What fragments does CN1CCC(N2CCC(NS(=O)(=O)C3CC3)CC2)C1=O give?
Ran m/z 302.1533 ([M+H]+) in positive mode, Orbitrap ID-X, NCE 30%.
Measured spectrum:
strong (>30%): 127.0863 [C6H11N2O+] 181.1333 [C10H17N2O+] 302.1534 [C13H24N3O3S+]
medium (5-30%): 62.0182 [C2H6S+] 99.0914 [C5H11N2+] 110.0961 [C7H12N+] 231.1161 [C10H19N2O2S+]
